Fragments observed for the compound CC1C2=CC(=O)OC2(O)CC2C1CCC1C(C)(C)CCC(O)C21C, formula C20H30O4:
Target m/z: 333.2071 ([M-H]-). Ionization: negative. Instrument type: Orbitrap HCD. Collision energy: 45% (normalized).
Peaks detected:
{149.0968, 38}
{256.1821, 42}
{271.2055, 30}
{272.1766, 47}
{287.2001, 588}
{289.2159, 1000}
{304.1666, 23}
{333.2054, 62}
